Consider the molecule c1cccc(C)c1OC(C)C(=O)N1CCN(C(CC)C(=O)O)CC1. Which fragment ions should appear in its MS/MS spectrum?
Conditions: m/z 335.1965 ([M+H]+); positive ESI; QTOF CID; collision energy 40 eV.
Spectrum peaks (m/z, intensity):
strong (>30%): 84.0811 [C5H10N+] 91.0546 [C7H7+] 112.1001 [C6H12N2+] 127.1234 [C7H15N2+] 135.0812 [C9H11O+]
medium (5-30%): 84.0685 [C4H8N2+] 88.0759 [C4H10NO+] 97.0762 [C5H9N2+] 98.0970 [C6H12N+] 99.0922 [C5H11N2+] 107.0496 [C7H7O+] 107.0861 [C8H11+] 116.0713 [C5H10NO2+] 117.0712 [C9H9+] 125.1077 [C7H13N2+] 140.0948 [C7H12N2O+] 140.1079 [C8H14NO+] 153.1027 [C8H13N2O+] 173.1291 [C8H17N2O2+] 199.1453 [C10H19N2O2+]
